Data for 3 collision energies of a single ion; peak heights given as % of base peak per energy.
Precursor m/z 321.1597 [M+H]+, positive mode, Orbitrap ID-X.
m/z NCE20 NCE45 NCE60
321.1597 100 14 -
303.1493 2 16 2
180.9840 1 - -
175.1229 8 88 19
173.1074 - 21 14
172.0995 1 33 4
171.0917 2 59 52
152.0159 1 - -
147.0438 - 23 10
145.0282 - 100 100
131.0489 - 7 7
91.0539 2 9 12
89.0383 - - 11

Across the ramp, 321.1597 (C20H21N2O2+) is the base peak at the low end and 145.0282 (C9H5O2+) at the high end.
{"fragments": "303.1493 C20H19N2O+; 175.1229 C11H15N2+; 173.1074 C11H13N2+; 172.0995 C11H12N2+; 171.0917 C11H11N2+; 147.0438 C9H7O2+; 145.0282 C9H5O2+; 91.0539 C7H7+", "formula": "C20H20N2O2", "name": "N-(2-piperidin-1-ylphenyl)-1-benzofuran-2-carboxamide", "smiles": "O=C(Nc1ccccc1N1CCCCC1)c1cc2ccccc2o1"}
